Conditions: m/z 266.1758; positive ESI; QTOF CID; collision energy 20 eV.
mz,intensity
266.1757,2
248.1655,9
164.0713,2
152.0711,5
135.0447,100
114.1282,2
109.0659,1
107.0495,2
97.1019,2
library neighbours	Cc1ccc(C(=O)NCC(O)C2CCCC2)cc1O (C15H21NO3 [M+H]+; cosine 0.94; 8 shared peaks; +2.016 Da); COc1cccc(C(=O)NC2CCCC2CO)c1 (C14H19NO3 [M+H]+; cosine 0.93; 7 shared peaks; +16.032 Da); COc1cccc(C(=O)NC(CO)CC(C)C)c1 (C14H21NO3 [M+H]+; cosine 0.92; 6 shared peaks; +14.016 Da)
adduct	[M+H]+
neutral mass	265.1678
candidate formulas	C12H24FNO4 (-1.6 ppm), C15H23NO3 (+2.8 ppm), C8H20FN7O2 (+8.6 ppm), C12H27NO3S (-10.0 ppm); 9 CHNOPSFCl formulas within 10 ppm
formula	C15H23NO3
precursor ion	C15H24NO3+
fragments	248.1655 C15H22NO2+; 152.0711 C8H10NO2+; 135.0447 C8H7O2+
groups	amide, phenol, alcohol, benzene ring
smiles	CCC(CC)C(O)CNC(=O)c1ccc(C)c(O)c1
name	N-(3-ethyl-2-hydroxypentyl)-3-hydroxy-4-methylbenzamide
